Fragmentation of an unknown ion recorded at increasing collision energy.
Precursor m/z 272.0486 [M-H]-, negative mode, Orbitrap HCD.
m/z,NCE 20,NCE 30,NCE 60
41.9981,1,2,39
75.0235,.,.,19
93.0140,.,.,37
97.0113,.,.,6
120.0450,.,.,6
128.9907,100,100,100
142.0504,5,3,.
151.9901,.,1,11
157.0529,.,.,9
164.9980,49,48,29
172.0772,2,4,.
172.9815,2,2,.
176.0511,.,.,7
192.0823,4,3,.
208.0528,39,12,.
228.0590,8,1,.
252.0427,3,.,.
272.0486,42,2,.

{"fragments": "208.0528 C11H11ClNO-; 151.9901 C7H3ClNO-; 128.9907 C6H3ClF-; 93.0140 C6H2F-; 75.0235 C6H3-; 41.9981 CNO-", "formula": "C12H13ClFNO3", "smiles": "CC(C)C(NC(=O)c1cc(Cl)ccc1F)C(=O)O"}
